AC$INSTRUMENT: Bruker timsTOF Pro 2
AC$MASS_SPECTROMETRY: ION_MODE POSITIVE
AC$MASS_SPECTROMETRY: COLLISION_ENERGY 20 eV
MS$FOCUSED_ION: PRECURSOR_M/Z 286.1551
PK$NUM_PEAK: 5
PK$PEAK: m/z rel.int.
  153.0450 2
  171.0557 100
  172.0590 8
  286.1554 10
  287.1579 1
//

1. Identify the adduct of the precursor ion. [M+H]+
2. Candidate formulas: C16H19N3O2 (+0.3 ppm), C13H23ClF3N (+2.5 ppm), C11H20ClN7 (+3.3 ppm), C11H19F4N3O (+4.9 ppm), C14H18F3N3 (+8.9 ppm); 22 CHNOPSFCl formulas within 10 ppm
3. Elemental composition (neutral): C16H19N3O2
4. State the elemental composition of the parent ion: C16H20N3O2+
5. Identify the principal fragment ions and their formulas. 171.0557 C10H7N2O+
6. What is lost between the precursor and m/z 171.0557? C6H13NO
7. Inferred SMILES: c1(-c2cn[nH]c2)ccccc1C(=O)N1CCCOC(C)C1
